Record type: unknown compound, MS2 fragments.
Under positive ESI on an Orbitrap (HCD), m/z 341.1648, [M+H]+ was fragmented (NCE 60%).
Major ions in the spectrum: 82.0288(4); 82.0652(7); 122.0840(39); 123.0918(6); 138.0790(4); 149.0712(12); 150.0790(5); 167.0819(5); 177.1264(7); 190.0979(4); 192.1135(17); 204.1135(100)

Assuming [M+H]+, subtracting the adduct gives 341.1648 - 1.0073 = 340.1575 Da for the neutral.
The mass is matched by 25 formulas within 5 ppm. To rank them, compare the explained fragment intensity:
C15H24N4O3S +1.8 ppm, 100%
C13H18F2N8O +1.1 ppm, 98%
C9H25N8O2PS +4.8 ppm, 94%
C15H22ClFN6 -1.0 ppm, 85%
Explained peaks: C15H24N4O3S ties C13H18F2N8O. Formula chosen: C15H24N4O3S (+1.8 ppm, RDBE 6).
Explaining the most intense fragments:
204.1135 C11H14N3O+, loss of C4H11NO2S
192.1135 C10H14N3O+, loss of C5H11NO2S
190.0979 C10H12N3O+, loss of C5H13NO2S
150.0790 C8H10N2O+, loss of C7H15N2O2S
149.0712 C8H9N2O+, loss of C7H16N2O2S
123.0918 C7H11N2+, loss of C8H14N2O3S
122.0840 C7H10N2+, loss of C8H15N2O3S
82.0652 C5H8N+, loss of C10H17N3O3S
82.0288 C4H4NO+, loss of C11H21N3O2S
Proposed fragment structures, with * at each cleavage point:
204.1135 *CCC(*)NC(=O)c1cnc2n1CCCC2
192.1135 *CC(*)NC(=O)c1cnc2n1CCCC2
190.0979 *CC(*)NC(=O)c1cnc2n1CCCC2
150.0790 *C(=O)c1cnc2n1CCCC2
So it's CON(C)C(=O)C(CCSC)NC(=O)c1cnc2n1CCCC2, which fits C15H24N4O3S.
